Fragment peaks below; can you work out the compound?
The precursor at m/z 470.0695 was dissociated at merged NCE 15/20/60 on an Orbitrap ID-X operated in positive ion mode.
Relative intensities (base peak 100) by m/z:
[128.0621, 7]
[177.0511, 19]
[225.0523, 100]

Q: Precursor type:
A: [M+H]+
Q: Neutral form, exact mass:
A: 469.0629
Q: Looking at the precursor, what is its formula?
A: C21H19F3NO4S2+
Q: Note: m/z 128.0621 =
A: C10H8+
Q: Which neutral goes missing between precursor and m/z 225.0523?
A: C9H11NO3S2
Q: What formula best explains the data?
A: C21H18F3NO4S2
Q: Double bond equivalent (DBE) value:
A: 12
Q: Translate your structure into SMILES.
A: O=C(c1cccs1)N(Cc1ccc(-c2cccc(C(F)(F)F)c2)o1)C1CCS(=O)(=O)C1
